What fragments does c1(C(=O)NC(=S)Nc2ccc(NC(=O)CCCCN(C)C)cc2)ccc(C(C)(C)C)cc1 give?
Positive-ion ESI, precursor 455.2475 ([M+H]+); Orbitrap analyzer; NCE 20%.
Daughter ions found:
           mz    norm. int.         label
      128.107             3      C7H14NO+
      233.075             4   C12H13N2OS+
      236.176            22    C13H22N3O+
      278.132           100   C14H20N3OS+
      455.247            12  C25H35N4O2S+
